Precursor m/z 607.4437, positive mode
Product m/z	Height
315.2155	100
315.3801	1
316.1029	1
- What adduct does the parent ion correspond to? [2M+Na]+
- Neutral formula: C16H28N4O
- Which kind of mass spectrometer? Bruker timsTOF Pro 2
- Collision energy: 60 eV
- Collision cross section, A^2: 250.8
